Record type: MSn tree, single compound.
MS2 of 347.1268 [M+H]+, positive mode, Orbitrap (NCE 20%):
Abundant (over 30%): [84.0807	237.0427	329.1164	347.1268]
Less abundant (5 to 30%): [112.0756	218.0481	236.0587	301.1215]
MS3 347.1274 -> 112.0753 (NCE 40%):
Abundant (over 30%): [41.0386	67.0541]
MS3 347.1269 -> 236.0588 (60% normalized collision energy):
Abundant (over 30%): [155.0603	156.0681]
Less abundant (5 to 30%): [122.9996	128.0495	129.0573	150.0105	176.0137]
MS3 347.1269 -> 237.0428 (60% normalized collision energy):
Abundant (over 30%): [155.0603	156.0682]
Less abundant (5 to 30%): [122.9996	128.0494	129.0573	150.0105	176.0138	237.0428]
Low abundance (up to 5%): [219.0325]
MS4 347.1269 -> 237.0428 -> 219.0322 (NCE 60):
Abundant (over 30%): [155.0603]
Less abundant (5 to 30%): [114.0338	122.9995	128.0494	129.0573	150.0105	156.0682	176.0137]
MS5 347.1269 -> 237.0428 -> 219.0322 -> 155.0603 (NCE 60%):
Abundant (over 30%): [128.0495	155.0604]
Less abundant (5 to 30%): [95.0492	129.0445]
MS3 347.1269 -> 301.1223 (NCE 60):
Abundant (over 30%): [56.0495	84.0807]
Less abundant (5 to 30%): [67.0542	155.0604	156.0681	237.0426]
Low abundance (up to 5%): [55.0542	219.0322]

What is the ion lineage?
C17H20ClN4O2+ -(C11H10ClN3O)-> C6H10NO+
C17H20ClN4O2+ -(C6H9NO)-> C11H11ClN3O+
C17H20ClN4O2+ -(CH2O2)-> C16H18ClN4+
Which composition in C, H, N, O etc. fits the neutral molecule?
C17H19ClN4O2
Connectivity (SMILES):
Cc1cc(C(=O)NC2CCCCNC2=O)nn1-c1ccccc1Cl
